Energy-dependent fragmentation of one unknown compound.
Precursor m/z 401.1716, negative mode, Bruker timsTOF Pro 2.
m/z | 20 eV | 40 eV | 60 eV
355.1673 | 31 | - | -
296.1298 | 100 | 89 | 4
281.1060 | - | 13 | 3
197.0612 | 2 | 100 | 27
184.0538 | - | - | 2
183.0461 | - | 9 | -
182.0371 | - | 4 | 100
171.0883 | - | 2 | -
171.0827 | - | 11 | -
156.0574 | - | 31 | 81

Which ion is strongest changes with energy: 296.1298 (C18H18NO3-) at the low end, 182.0371 (C12H6O2-) at the high end.
How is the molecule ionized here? [M+HCOO]-
Formula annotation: C20H24N2O4
Suggested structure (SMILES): COc1ccc2cccc(CC(=O)N3CCCC(O)(CC(N)=O)C3)c2c1
Identity: 2-{3-hydroxy-1-[2-(7-methoxynaphthalen-1-yl)acetyl]piperidin-3-yl}acetamide
